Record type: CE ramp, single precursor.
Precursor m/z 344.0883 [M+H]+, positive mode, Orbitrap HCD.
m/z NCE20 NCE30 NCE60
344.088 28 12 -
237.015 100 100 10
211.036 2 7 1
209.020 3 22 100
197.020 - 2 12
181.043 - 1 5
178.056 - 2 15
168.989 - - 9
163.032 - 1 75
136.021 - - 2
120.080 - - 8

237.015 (C10H9N2OS2+) dominates at low energy and 209.020 (C9H9N2S2+) at high energy.
Fragment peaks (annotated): 237.015 C10H9N2OS2+; 209.020 C9H9N2S2+; 197.020 C8H9N2S2+; 163.032 C8H7N2S+
Which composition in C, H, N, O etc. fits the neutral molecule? C17H17N3OS2
Can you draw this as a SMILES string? Cc1ccccc1NC(=O)CSc1ncnc2sc(C)c(C)c12
